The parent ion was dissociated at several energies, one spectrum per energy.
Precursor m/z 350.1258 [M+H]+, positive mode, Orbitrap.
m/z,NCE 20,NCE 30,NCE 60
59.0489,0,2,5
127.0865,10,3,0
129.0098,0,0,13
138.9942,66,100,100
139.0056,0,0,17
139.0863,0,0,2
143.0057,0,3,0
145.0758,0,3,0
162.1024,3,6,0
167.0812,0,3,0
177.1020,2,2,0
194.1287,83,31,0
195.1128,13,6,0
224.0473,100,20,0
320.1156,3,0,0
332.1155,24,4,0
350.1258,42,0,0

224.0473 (C11H11ClNO2+) rules the low-energy spectrum, and 138.9942 (C7H4ClO+) rules the high-energy one.
Fragments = 332.1155 C17H19ClN3O2+; 224.0473 C11H11ClNO2+; 195.1128 C10H15N2O2+; 194.1287 C10H16N3O+; 138.9942 C7H4ClO+
Formula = C17H20ClN3O3
Smiles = COCCn1cc(C2OCCC2NC(=O)c2ccc(Cl)cc2)cn1
